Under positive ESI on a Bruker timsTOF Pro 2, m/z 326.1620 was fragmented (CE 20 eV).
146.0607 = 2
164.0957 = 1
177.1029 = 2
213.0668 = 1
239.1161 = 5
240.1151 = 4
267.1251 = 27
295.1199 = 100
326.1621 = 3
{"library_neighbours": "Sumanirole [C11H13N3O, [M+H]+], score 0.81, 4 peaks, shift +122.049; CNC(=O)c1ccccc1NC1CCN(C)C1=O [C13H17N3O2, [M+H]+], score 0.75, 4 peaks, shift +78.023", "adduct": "[M+H]+", "formula": "C17H19N5O2", "precursor_ion": "C17H20N5O2+", "fragments": "295.1199 C16H15N4O2+; 267.1251 C15H15N4O+", "groups": "amide; aniline nitrogen; benzene ring; pyrazole", "smiles": "CNC(=O)c1cc(C)ccc1NCc1cc(-c2cnn(C)c2)no1"}
